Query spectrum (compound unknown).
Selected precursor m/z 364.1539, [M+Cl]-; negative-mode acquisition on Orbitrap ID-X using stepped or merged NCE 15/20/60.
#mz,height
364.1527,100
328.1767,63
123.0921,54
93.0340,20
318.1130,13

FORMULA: C17H23N5O2
SMILES: CC(Oc1ccccc1)C(=O)NCc1nnnn1C1CCCCC1
